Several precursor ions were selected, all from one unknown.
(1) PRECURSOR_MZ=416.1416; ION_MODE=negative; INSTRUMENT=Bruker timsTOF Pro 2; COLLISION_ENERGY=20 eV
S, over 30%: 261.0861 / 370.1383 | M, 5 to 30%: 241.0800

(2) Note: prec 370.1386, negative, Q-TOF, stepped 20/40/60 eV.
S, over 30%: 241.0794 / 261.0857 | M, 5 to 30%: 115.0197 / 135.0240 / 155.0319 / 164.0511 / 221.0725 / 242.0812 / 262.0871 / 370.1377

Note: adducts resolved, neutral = 371.1434 from 416.1416 as [M+HCOO]-, 371.1459 from 370.1386 as [M-H]-.
Molecular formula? C17H20F3N3O3
Product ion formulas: from the [M+HCOO]- precursor, 370.1383 C17H19F3N3O3-, 261.0861 C11H12F3N2O2-
Structure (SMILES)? Cc1noc(C)c1CN(C)C(=O)NCc1cccc(OCC(F)(F)F)c1
